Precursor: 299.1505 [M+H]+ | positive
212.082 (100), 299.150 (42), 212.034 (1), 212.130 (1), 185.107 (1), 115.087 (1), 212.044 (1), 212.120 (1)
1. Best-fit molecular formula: C16H18N4O2
2. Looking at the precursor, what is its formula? C16H19N4O2+
3. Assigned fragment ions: 212.082 C12H10N3O+
4. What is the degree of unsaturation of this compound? 10
5. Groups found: tertiary amine, benzene ring, indole, morpholine
6. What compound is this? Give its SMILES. O=c1c2[nH]c3ccccc3c2cnn1CCN1CCOCC1
7. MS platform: Orbitrap ID-X
8. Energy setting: NCE 20
